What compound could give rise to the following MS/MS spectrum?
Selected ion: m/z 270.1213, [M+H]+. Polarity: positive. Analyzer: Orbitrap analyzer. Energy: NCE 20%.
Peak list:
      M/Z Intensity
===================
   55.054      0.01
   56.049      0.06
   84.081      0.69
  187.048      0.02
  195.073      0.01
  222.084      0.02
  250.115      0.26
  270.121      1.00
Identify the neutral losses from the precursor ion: FH (hydrogen fluoride) to 250.115. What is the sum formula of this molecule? C13H14F3N3. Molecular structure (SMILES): FC(F)(F)c1nc2ccccc2n1C1CCNCC1.
